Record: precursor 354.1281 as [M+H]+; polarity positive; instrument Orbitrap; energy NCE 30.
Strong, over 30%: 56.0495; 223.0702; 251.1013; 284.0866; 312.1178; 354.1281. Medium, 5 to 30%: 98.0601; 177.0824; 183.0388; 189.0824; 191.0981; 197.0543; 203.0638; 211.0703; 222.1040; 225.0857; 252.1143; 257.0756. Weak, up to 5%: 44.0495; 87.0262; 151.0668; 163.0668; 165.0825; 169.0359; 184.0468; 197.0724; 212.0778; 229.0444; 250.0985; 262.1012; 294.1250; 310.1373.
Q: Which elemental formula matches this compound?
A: C16H20FN3O3S
Q: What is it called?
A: Sutezolid
Q: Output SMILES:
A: C1CSCCN1c1ccc(N2CC(CNC(C)=O)OC2=O)cc1F
